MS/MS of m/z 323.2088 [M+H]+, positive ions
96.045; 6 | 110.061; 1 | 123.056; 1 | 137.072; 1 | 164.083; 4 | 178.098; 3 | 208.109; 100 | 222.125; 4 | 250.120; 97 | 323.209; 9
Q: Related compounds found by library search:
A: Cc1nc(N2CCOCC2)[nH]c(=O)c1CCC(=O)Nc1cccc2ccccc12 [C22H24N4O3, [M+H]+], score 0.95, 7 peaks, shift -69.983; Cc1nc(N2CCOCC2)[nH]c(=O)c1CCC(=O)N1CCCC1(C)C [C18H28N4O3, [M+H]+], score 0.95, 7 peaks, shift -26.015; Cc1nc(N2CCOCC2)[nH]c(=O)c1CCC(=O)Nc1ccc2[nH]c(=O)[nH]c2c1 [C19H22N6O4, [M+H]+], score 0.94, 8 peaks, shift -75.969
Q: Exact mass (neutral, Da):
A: 322.2005
Q: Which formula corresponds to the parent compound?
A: C16H26N4O3
Q: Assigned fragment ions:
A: 250.120 C12H16N3O3+; 222.125 C11H16N3O2+; 208.109 C10H14N3O2+; 164.083 C8H10N3O+; 96.045 C5H6NO+
Q: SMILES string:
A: Cc1nc(N2CCOCC2)[nH]c(=O)c1CCC(=O)NCC(C)C
Q: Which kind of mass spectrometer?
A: Bruker timsTOF Pro 2
Q: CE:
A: stepped 20/40/60 eV
